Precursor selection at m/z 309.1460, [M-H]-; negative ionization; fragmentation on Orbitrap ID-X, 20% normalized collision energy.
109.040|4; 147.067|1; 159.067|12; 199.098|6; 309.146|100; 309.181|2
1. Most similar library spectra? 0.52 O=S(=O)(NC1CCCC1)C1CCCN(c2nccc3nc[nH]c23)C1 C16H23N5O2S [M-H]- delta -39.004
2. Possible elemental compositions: C13H24F2N2O2S (+2.0 ppm), C16H18N6O (-3.0 ppm), C18H27ClS (+3.5 ppm), C18H21F3O (-3.8 ppm); 17 CHNOPSFCl formulas within 5 ppm
3. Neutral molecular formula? C16H18N6O
4. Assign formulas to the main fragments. 199.098 C11H11N4-; 159.067 C8H7N4-; 109.040 C5H5N2O-
5. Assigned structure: Cc1ccc(=O)n(CC2CN(c3ncnc4cc(C)[nH]c34)C2)n1
